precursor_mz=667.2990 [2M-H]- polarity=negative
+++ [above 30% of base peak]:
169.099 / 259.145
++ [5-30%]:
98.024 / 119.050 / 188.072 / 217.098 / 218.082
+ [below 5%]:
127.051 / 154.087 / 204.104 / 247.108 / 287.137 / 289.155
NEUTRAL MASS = 334.1529
FORMULA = C17H22N2O5
SMILES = COc1ccc(CNC(=O)C2CC(=O)N(C(C)C)C2)cc1C(=O)O
INSTRUMENT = Bruker timsTOF Pro 2
COLLISION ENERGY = 60 eV
CCS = 254.1
